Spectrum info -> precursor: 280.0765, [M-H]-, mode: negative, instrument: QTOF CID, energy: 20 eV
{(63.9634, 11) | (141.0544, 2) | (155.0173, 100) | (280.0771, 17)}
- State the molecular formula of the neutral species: C12H15N3O3S
- What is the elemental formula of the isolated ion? C12H14N3O3S-
- Fragment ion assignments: 155.0173 C7H7O2S-, 63.9634 O2S-
- Suggested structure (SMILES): CCCn1c(O)nnc1S(=O)(=O)Cc1ccccc1
- Compound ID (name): 5-phenylmethanesulfonyl-4-propyl-4H-1,2,4-triazol-3-ol
